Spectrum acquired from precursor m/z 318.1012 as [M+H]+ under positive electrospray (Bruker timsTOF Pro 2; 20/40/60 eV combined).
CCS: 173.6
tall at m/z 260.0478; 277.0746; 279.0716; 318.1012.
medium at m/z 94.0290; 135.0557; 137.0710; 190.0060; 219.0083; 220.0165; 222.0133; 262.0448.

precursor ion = C16H17ClN3O2+
fragments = 190.0060 C10H5ClNO+; 137.0710 C7H9N2O+; 135.0557 C7H7N2O+
formula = C16H16ClN3O2
rdbe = 10
groups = amide; benzene ring; pyrimidine; aryl chloride
smiles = C1C(C)Oc2c(Cl)cccc2N1C(=O)c1cnc(C)nc1C
